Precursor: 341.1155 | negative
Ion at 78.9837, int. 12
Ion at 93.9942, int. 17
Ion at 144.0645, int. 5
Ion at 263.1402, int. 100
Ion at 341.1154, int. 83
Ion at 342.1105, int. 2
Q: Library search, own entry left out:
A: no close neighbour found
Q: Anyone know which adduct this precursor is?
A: [M-H]-
Q: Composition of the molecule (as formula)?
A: C13H21F3N2O3S
Q: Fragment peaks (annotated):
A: 263.1402 C12H18F3N2O-
Q: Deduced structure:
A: CC(NS(C)(=O)=O)C(=O)NC12CCC(C(F)(F)F)(CC1)CC2
Q: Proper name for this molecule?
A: 2-methanesulfonamido-N-[4-(trifluoromethyl)bicyclo[2.2.2]octan-1-yl]propanamide
Q: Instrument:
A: Bruker timsTOF Pro 2
Q: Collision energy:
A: 20/40/60 eV combined
Q: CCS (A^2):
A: 190.7
